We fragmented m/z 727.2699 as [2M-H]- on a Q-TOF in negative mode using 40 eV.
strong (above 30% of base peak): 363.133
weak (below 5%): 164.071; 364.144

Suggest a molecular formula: C19H19F3N2O2. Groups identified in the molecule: amide, phenol, tertiary amine, benzene ring, piperazine, trifluoromethyl. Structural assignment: O=C(c1ccccc1O)N1CCN(Cc2ccc(C(F)(F)F)cc2)CC1.
